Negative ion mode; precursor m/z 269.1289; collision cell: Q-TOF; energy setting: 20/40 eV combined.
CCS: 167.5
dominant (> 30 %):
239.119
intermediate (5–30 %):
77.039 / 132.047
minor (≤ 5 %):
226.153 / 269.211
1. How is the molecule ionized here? [M-H]-
2. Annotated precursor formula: C16H17N2O2-
3. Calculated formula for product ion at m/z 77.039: C6H5-
4. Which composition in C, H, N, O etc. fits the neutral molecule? C16H18N2O2
5. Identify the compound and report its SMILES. O=C(CCc1ccncc1)NC(CO)c1ccccc1
